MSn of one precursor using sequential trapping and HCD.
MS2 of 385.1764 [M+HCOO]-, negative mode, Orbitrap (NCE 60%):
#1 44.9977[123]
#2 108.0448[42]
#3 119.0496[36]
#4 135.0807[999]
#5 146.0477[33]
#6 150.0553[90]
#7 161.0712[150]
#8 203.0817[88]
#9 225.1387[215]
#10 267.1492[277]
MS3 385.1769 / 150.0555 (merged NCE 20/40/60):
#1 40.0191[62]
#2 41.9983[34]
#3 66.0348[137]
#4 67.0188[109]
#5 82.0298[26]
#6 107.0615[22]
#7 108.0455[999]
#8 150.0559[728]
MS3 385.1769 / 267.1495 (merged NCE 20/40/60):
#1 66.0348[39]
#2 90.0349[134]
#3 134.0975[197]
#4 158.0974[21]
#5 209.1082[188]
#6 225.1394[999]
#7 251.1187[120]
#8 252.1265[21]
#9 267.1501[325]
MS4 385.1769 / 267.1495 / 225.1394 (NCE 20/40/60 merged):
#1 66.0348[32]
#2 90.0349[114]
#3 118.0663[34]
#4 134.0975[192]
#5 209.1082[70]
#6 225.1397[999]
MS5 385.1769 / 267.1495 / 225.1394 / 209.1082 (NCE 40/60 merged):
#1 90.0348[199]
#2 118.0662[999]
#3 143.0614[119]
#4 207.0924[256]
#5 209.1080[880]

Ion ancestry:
C21H25N2O5-, minus C4H6O4 gives C17H19N2O-, minus C2H2O gives C15H17N2-, minus CH4 gives C14H13N2-
{"formula": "C20H24N2O3", "smiles": "C(C)(C)c1ccc(OC(C)C(=O)Nc2cccc(NC(C)=O)c2)cc1"}
